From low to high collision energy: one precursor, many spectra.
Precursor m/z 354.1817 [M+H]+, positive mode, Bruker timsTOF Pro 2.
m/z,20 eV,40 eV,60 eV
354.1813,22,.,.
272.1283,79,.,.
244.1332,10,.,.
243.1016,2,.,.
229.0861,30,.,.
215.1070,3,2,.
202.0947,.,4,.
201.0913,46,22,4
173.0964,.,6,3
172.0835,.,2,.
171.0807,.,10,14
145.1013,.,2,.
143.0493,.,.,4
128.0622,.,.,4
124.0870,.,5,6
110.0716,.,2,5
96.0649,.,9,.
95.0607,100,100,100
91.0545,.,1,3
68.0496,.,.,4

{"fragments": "272.1283 C16H18NO3+; 244.1332 C15H18NO2+; 229.0861 C14H13O3+; 201.0913 C13H13O2+; 171.0807 C12H11O+; 95.0607 C5H7N2+", "formula": "C20H23N3O3", "smiles": "CN(Cc1cnn(C)c1)C(=O)COc1ccc2oc3c(c2c1)CCCC3"}
